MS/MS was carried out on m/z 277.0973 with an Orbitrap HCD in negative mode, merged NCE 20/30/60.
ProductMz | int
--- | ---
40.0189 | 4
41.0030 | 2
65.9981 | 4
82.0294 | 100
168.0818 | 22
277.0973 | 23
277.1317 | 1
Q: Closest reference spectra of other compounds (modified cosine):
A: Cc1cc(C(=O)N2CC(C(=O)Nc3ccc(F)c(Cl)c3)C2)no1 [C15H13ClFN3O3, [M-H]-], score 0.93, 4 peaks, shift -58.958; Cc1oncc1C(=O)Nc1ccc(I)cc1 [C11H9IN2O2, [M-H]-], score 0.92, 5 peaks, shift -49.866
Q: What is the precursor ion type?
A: [M-H]-
Q: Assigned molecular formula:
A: C17H14N2O2
Q: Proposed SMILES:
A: CC(O)=C(C#N)C(=O)Nc1ccc(-c2ccccc2)cc1
Q: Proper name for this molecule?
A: hDHODH-IN-1
